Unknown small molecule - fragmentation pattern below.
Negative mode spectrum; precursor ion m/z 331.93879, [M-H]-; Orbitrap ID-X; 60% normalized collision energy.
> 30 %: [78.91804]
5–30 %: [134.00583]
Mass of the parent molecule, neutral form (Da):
332.9459
Precursor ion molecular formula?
C14H7BrNO2S-
Formula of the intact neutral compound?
C14H8BrNO2S
Total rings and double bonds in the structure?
11
Compound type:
Benzothiazoles
Contained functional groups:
carboxylic acid, benzene ring, thiazole, aryl bromide
Inferred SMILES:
O=C(O)c1ccc2nc(-c3ccccc3Br)sc2c1
Compound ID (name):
2-(2-bromophenyl)-1,3-benzothiazole-6-carboxylic acid
